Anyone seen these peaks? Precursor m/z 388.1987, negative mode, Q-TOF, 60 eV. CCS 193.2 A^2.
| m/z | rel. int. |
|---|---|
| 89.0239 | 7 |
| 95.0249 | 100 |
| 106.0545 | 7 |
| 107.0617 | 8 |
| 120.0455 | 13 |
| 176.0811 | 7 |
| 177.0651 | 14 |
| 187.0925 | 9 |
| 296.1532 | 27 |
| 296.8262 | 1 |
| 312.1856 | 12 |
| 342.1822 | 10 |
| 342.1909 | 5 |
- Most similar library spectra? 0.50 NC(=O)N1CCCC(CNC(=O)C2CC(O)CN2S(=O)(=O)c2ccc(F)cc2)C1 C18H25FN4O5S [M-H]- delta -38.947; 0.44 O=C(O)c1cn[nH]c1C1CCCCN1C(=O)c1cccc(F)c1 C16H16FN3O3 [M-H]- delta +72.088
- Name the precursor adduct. [M+HCOO]-
- Anyone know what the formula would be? C18H25N5O2
- What's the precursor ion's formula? C19H26N5O4-
- Note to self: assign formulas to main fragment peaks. 312.1856 C17H22N5O-; 296.1532 C16H18N5O-; 177.0651 C9H9N2O2-; 120.0455 C7H6NO-; 95.0249 C4H3N2O-
- Which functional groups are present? amide, piperidine, pyrazole
- Identify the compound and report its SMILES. Cn1nccc1C1CCN(C(=O)C2CCCOC2c2cn[nH]c2)CC1
